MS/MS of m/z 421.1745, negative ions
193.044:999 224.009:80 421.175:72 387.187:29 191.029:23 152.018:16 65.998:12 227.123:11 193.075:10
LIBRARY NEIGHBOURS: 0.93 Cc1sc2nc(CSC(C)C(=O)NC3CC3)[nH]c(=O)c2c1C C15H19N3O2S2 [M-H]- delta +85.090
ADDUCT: [M-H]-
FORMULA: C20H30N4O2S2
SMILES: C(=O)(NCCN1CCCC(C)C1)C(C)SCc1nc2sc(C)c(C)c2c(=O)[nH]1
INSTRUMENT: Orbitrap ID-X
COLLISION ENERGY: NCE 20/30/60 merged
